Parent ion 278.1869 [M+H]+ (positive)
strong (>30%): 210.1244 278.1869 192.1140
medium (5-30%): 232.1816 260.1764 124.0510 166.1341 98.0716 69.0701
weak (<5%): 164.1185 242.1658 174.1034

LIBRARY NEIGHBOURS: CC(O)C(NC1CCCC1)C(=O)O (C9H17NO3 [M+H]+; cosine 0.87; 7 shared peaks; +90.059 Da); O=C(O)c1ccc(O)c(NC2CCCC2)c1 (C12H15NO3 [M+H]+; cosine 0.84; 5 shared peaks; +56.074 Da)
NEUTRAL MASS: 277.1790
FORMULA: C15H23N3O2
FRAGMENTS: 260.1764 C15H22N3O+; 232.1816 C14H22N3+; 210.1244 C10H16N3O2+; 192.1140 C10H14N3O+; 124.0510 C5H6N3O+
NEUTRAL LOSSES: H2O (water) to 260.1764
GROUPS: amide; alcohol; pyrazole
NAME: N-[1-(1-cyclopropylethyl)-5-methyl-1H-pyrazol-3-yl]-1-hydroxycyclopentane-1-carboxamide
SMILES: Cc1cc(NC(=O)C2(O)CCCC2)nn1C(C)C1CC1
INSTRUMENT: Bruker timsTOF Pro 2
COLLISION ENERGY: 20 eV
CCS: 169.9
